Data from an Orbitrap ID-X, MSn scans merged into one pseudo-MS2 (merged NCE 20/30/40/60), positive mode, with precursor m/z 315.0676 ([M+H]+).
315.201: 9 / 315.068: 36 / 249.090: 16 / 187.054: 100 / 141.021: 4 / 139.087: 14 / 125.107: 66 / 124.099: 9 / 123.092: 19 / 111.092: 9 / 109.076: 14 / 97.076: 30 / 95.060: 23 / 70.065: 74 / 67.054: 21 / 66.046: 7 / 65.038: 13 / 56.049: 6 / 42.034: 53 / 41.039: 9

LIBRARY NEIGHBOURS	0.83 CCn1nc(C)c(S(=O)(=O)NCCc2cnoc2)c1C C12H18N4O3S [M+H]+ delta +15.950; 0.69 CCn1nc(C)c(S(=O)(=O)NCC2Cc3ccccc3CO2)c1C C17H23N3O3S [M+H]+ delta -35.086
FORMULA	C12H15ClN4O2S
FRAGMENTS	187.054 C7H11N2O2S+; 125.107 C7H13N2+; 124.099 C7H12N2+; 123.092 C7H11N2+; 111.092 C6H11N2+; 109.076 C6H9N2+; 97.076 C5H9N2+; 95.060 C5H7N2+
SMILES	CCn1nc(C)c(S(=O)(=O)Nc2ncccc2Cl)c1C
